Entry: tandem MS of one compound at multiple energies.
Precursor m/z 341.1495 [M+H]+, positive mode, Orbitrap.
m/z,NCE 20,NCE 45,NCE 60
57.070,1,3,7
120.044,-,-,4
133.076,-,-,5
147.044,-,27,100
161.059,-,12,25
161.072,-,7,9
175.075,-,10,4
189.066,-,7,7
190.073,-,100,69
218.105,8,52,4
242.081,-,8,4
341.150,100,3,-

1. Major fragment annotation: 218.105 C12H14N2O2+, 190.073 C10H10N2O2+
2. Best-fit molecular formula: C19H20N2O4
3. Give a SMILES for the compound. CCOc1ccc(-c2n[nH]c(C)c2Oc2cccc(OC)c2)c(O)c1
